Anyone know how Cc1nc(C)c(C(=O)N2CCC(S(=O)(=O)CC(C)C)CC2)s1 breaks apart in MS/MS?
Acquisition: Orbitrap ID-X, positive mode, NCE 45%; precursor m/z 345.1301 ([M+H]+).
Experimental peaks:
m=223.090 i=100
m=84.081 i=54
m=127.045 i=52
m=169.043 i=36
m=345.130 i=23
m=140.016 i=22
m=191.118 i=10
m=183.059 i=9
m=155.064 i=7
m=113.029 i=6
m=140.053 i=4
m=224.098 i=4
m=196.103 i=3
m=141.061 i=3
m=126.037 i=2
m=139.045 i=2
